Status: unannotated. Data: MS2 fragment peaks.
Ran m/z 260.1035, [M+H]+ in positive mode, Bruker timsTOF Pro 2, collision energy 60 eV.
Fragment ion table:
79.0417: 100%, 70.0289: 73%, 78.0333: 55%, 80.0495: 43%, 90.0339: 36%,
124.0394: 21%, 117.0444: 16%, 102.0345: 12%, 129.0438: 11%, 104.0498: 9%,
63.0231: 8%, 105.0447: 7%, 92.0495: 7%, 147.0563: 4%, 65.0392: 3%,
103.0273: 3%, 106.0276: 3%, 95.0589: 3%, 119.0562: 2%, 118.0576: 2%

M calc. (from [M+H]+): 260.1035 - 1.0073 = 259.0962 Da
With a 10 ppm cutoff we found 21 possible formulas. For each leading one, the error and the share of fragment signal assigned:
C13H13N3O3 +2.1 ppm, 98%
C10H14FN3O4 -2.4 ppm, 91%
C7H14N7O2P +6.0 ppm, 95%
C11H10FN7 -7.5 ppm, 90%
Best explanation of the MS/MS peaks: C13H13N3O3 (+2.1 ppm, RDBE 9).
Fragment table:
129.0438 C8H5N2+, loss of C5H9NO3
117.0444 C7H5N2+, loss of C6H9NO3
80.0495 C5H6N+, loss of C8H8N2O3
79.0417 C5H5N+, loss of C8H9N2O3
78.0333 C5H4N+, loss of C8H10N2O3
70.0289 C3H4NO+, loss of C10H10N2O2
63.0231 C5H3+, loss of C8H11N3O3
Structural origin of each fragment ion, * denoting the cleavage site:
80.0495 *c1cccnc1
79.0417 *c1cccnc1
78.0333 *c1cccnc1
Final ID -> O=C(c1cc(-c2cccnc2)on1)N1CCOCC1 | C13H13N3O3
